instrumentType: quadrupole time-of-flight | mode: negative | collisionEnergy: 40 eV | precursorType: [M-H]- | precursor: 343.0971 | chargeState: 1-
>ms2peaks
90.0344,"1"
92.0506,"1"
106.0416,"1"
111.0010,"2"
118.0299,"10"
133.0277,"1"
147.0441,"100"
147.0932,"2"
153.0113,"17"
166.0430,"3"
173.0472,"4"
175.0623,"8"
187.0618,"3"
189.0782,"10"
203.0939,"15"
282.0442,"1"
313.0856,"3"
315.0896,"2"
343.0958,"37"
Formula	C17H17ClN4O2
Fragments	203.0939 C10H11N4O-, 189.0782 C9H9N4O-, 175.0623 C8H7N4O-, 173.0472 C8H5N4O-, 153.0113 C8H6ClO-
Smiles	O=c1cc(CN2CCOC(c3ccc(Cl)cc3)C2)[nH]c2ccnn12
Name	5-{[2-(4-chlorophenyl)morpholin-4-yl]methyl}-4H,7H-pyrazolo[1,5-a]pyrimidin-7-one
